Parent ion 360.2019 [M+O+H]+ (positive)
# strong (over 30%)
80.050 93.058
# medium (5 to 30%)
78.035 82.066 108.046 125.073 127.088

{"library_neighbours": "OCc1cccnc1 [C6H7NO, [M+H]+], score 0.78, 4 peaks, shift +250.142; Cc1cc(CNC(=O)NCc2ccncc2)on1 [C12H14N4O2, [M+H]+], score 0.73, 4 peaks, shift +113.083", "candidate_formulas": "C18H25N5O2 (-3.3 ppm), C13H28F3N5S (-6.0 ppm), C12H31Cl2N7 (-6.1 ppm); 28 CHNOPSFCl formulas within 10 ppm", "formula": "C18H25N5O2", "smiles": "Cc1noc(C)c1CNC(=O)NC1CCN(Cc2ccccn2)CC1", "instrument": "Bruker timsTOF Pro 2", "collision_energy": "40 eV", "ccs": "192.7"}
